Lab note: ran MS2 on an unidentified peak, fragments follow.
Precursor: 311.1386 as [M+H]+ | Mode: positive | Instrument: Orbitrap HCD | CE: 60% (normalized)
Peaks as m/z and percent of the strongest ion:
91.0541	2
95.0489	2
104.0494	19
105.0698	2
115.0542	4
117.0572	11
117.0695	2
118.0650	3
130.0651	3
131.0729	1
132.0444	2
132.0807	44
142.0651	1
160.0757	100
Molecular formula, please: C18H18N2O3
Assigned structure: O=C(COc1ccccc1)NC1CC(=O)N(c2ccccc2)C1
